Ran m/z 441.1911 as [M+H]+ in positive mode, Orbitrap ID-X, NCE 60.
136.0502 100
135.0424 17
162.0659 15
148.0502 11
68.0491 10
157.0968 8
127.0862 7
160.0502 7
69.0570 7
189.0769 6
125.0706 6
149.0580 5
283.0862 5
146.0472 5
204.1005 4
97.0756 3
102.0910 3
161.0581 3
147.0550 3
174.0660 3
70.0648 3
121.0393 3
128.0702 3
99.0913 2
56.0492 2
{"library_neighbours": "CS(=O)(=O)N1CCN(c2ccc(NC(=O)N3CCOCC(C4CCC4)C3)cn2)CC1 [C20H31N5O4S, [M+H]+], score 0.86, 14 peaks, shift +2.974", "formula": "C18H28N6O5S", "smiles": "COCCN1CCN(C(=O)Nc2ccc(N3CCN(S(C)(=O)=O)CC3)nc2)CC1=O"}
